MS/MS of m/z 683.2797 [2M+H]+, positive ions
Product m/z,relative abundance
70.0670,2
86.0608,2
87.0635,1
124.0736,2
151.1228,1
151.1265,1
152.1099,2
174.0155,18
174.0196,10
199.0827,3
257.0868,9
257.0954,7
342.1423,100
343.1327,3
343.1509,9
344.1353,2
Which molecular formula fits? C16H18F3N3O2. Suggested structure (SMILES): O=C(c1cnccc1C(F)(F)F)N1CCC(N2CCCC2=O)CC1. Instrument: Bruker timsTOF Pro 2. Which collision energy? 20/40/60 eV combined. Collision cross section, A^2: 246.9.
